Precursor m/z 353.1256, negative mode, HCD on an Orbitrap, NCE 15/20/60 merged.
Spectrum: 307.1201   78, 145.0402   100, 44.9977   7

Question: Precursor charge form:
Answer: [M+HCOO]-
Question: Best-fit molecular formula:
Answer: C17H16N4O2
Question: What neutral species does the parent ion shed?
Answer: CH2O2 (formic acid from the adduct) to 307.1201
Question: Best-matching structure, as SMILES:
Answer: O=C(NCCCn1cnc2ccccc2c1=O)c1ccncc1
